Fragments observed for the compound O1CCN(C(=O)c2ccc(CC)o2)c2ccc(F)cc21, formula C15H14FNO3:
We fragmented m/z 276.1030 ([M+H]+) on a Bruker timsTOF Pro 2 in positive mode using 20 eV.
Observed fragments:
+++ [over 30%] at m/z 123.0449,276.1037.
++ [5 to 30%] at m/z 152.0512,180.0465.
